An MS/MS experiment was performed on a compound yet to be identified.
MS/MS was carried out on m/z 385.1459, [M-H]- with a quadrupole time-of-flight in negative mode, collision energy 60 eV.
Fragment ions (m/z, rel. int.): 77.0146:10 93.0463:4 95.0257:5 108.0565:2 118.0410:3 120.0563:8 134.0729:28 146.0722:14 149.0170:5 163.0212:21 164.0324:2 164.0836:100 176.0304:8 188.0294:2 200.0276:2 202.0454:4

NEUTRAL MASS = 386.1525
PRECURSOR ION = C18H21N6O2S-
FRAGMENTS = 164.0836 C8H10N3O-, 146.0722 C8H8N3-, 134.0729 C7H8N3-
FORMULA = C18H22N6O2S
RDBE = 11
GROUPS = alcohol, morpholine, thiophene, pyrazole, pyrimidine
SMILES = OCCn1nc(-c2cccs2)cc1NCc1cnc(N2CCOCC2)nc1
